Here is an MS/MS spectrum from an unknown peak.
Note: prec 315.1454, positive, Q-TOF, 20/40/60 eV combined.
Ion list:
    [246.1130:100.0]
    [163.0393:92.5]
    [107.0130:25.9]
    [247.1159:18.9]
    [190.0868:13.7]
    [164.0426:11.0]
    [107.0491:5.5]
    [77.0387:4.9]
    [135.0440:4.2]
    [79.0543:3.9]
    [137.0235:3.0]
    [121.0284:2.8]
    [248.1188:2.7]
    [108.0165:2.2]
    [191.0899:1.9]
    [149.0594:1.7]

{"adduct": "[M+H]+", "precursor_ion": "C16H19N4O3+", "fragments": "246.1130 C14H16NO3+, 190.0868 C11H12NO2+, 163.0393 C9H7O3+, 107.0491 C7H7O+, 107.0130 C6H3O2+", "formula": "C16H18N4O3", "rdbe": "10", "groups": "amide; benzene ring; pyrrolidine", "smiles": "O=C(c1cccc2c1OCCO2)N1CCCC1Cn1ccnn1"}
